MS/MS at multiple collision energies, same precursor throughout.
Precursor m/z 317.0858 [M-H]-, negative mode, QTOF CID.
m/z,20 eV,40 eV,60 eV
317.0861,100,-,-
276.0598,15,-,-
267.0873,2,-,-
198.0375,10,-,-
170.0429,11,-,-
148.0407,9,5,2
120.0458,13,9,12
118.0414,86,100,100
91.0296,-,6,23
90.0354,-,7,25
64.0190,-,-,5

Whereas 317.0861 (C15H11F2N4O2-) is the most intense fragment under gentle conditions, 118.0414 (C6H4N3-) prevails under harsh ones.
1. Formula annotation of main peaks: 198.0375 C9H6F2NO2-, 170.0429 C8H6F2NO-, 120.0458 C7H6NO-, 118.0414 C6H4N3-, 90.0354 C6H4N-
2. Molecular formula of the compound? C15H12F2N4O2
3. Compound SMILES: O=C(NCc1cccc(OC(F)F)c1)c1cnn2ncccc12
4. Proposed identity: N-{[3-(difluoromethoxy)phenyl]methyl}pyrazolo[1,5-b]pyridazine-3-carboxamide
